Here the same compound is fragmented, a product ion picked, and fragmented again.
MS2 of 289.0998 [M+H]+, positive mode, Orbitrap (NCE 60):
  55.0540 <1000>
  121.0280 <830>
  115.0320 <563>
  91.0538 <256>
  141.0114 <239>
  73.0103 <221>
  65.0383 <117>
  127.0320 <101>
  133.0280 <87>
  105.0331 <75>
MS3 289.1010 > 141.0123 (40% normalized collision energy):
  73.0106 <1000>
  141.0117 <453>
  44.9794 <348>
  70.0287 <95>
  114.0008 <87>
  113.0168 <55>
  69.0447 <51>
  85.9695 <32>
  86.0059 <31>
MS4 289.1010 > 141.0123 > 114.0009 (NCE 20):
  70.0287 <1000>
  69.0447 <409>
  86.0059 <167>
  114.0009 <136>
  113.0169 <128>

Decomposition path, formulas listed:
C15H17N2O2S+ -(C10H12O)-> C5H5N2OS+ -(CHN)-> C4H4NOS+
formula: C15H16N2O2S
smiles: Cc1cnc(NC(=O)c2ccccc2OCC2CC2)s1
